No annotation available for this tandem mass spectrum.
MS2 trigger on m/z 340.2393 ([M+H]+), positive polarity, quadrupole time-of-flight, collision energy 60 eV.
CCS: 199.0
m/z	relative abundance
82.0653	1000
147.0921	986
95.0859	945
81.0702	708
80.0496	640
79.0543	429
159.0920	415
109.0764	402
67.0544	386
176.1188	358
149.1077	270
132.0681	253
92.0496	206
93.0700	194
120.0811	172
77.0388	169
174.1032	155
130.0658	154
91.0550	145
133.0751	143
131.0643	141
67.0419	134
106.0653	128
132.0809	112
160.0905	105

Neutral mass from [M+H]+: 340.2393 - 1.0073 = 339.2320 Da.
A 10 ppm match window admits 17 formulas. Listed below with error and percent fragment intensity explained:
C18H30FN3O2 -0.5 ppm, 90%
C21H29N3O +2.8 ppm, 98%
C18H33N3OS -7.1 ppm, 92%
C14H26FN9 +7.4 ppm, 97%
Discriminating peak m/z 160.0905: C21H29N3O explains as C11H12O+; C14H26FN9 has no candidate.
Most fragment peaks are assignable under C21H29N3O, so it is kept (+2.8 ppm, RDBE 9).
Fragment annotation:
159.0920 C10H11N2+, loss of C11H19NO
147.0921 C9H11N2+, loss of C12H19NO
95.0859 C7H11+, loss of C14H19N3O
82.0653 C5H8N+, loss of C16H22N2O
81.0702 C6H9+, loss of C15H21N3O
80.0496 C5H6N+, loss of C16H24N2O
79.0543 C6H7+, loss of C15H23N3O
Fragment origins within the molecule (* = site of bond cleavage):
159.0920 *CCc1nc(C2CC2)ncc1C*
Result: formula C21H29N3O, SMILES O=C(C1CCC(C2CCC2)CC1)N1CCc2nc(C3CC3)ncc2C1
